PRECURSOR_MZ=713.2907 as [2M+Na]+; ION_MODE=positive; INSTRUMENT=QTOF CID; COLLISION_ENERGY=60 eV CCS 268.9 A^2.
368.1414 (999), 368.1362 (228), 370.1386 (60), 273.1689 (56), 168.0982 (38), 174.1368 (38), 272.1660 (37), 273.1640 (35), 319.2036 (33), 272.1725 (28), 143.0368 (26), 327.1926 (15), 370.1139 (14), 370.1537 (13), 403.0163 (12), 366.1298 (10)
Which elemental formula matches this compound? C18H23N3O2S
